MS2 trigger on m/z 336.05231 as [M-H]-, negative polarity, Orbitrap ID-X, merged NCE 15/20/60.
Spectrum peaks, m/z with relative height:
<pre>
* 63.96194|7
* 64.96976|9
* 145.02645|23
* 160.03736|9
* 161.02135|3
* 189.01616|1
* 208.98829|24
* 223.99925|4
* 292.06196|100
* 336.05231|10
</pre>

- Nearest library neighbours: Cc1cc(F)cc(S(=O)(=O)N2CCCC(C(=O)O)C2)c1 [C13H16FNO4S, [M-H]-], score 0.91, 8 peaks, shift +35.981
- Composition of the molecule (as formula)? C13H14F3NO4S
- Precursor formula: C13H13F3NO4S-
- Total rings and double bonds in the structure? 6
- Identify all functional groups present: carboxylic acid; sulfonamide; benzene ring; pyrrolidine; trifluoromethyl
- 2D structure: O=C(O)CC1CCCN1S(=O)(=O)c1cccc(C(F)(F)F)c1
